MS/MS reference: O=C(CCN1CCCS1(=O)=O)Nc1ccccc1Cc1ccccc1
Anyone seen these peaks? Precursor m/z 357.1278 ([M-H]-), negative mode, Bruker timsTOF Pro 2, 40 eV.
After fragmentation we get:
strong (30-100%): m/z 120.0122	91.9817
medium (5-30%): m/z 182.0974
weak (0-5%): m/z 64.9705	208.0768	236.1103	63.9628
Collision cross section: 184.3
